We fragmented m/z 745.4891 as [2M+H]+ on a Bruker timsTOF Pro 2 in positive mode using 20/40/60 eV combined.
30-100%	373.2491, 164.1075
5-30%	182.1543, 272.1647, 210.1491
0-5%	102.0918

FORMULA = C22H32N2O3
SMILES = CC1CCN(C(=O)C2CCC(NC(=O)C(C)(C)C)CC2)c2c(O)cccc21
